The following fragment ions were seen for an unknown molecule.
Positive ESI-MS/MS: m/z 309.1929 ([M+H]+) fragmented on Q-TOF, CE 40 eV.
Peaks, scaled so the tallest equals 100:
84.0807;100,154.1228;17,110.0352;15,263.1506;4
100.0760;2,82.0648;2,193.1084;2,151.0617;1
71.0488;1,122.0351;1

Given [M+H]+, one obtains M = 309.1929 - 1.0073 = 308.1856 Da.
Taking C15H24N4O3 from the 14 candidates at 10 ppm (+2.5 ppm error, RDBE 6).
Diagnostic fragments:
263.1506 C13H19N4O2+, loss of ethanol (C2H6O)
154.1228 C9H16NO+, loss of C6H9N3O2
110.0352 C4H4N3O+, loss of C11H21NO2
84.0807 C5H10N+, loss of C10H15N3O3; tetrahydropyridinium (piperidine type)
Structural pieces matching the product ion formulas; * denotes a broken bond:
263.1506 *C(=O)c1ncn(C2CCN(C(=O)CCC)CC2)c1N
154.1228 *C1CCN(C(=O)CCC)CC1
110.0352 *C(=O)c1ncn(*)c1N
84.0807 *C1CCN(*)CC1
Thus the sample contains ethyl 5-amino-1-(1-butanoylpiperidin-4-yl)-1H-imidazole-4-carboxylate (C15H24N4O3), drawn as CCCC(=O)N1CCC(n2cnc(C(=O)OCC)c2N)CC1.
